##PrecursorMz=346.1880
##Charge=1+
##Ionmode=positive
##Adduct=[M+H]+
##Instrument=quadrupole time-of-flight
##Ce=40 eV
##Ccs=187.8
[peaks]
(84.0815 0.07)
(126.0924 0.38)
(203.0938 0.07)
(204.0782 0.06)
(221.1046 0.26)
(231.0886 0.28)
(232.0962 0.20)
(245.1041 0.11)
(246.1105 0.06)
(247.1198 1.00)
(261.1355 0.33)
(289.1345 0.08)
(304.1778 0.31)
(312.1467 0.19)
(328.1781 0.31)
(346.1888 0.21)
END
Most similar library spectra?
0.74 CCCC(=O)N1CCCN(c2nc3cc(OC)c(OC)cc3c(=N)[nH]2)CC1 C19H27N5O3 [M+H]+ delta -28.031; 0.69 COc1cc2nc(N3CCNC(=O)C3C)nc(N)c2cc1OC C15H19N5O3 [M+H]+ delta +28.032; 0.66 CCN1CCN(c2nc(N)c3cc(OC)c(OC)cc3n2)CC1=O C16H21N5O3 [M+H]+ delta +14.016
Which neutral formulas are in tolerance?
C9H25ClFN9O2 (+1.0 ppm), C17H23N5O3 (+1.8 ppm), C14H27ClF3N3O (+3.6 ppm), C12H24ClN9O (+4.3 ppm), C12H23F4N5O2 (+5.6 ppm); 37 CHNOPSFCl formulas within 10 ppm
What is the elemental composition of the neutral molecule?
C17H23N5O3
Give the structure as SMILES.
COc1cc2nc(N3CCN(C(C)=O)CC3C)nc(N)c2cc1OC
Compound:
1-[(3R)-4-(4-amino-6,7-dimethoxyquinazolin-2-yl)-3-methylpiperazin-1-yl]ethan-1-one
